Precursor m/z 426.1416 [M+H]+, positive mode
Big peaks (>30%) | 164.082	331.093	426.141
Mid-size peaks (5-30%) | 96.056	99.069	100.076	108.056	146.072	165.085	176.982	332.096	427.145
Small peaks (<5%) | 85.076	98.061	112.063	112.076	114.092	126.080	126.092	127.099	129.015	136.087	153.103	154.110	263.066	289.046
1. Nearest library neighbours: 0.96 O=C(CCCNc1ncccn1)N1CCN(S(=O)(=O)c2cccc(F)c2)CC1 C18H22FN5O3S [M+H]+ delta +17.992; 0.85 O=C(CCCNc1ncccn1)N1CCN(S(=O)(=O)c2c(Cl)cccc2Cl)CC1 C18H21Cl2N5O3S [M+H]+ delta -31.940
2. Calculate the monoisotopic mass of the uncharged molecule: 425.1333
3. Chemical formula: C18H21F2N5O3S
4. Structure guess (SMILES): C(CCNc1ncccn1)C(=O)N1CCN(S(=O)(=O)c2ccc(F)cc2F)CC1
5. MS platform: Bruker timsTOF Pro 2
6. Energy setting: 20/40/60 eV combined
7. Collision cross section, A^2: 189.4
